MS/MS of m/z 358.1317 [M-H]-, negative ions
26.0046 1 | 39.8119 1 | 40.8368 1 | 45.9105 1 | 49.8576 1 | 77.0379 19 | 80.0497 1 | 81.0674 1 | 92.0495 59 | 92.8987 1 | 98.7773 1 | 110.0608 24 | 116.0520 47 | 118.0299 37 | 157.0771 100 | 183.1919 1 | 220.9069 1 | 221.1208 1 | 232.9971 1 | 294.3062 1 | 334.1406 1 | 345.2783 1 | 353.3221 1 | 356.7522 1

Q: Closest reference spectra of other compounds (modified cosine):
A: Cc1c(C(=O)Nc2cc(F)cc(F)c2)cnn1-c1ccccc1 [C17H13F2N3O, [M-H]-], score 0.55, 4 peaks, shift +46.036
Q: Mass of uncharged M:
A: 359.1369
Q: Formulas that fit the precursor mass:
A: C17H21ClF3N3 (+3.8 ppm), C11H23ClFN5O5 (+5.0 ppm), C19H21NO6 (+5.8 ppm), C25H17N3 (-9.1 ppm), C20H22FNO2S (+9.6 ppm); 68 CHNOPSFCl formulas within 10 ppm
Q: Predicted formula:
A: C19H21NO6
Q: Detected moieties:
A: carboxylic acid, amide, benzene ring, furan
Q: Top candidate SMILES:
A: C(NC(=O)CCc1ccc2c(c1)OCCCO2)c1cc(C(=O)O)c(C)o1
Q: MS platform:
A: Bruker timsTOF Pro 2
Q: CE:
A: 60 eV
Q: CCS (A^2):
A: 186.8
